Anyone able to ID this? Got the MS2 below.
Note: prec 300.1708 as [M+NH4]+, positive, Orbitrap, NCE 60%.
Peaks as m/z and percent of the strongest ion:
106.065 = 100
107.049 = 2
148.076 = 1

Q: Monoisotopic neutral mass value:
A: 282.1368
Q: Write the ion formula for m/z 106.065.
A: C7H8N+
Q: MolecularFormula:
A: C17H18N2O2
Q: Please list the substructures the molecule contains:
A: amide; benzene ring
Q: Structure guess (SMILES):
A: N(C(C)=O)c1ccc(Cc2ccc(NC(C)=O)cc2)cc1
Q: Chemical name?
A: 4',4''-Methylenebis(acetanilide)
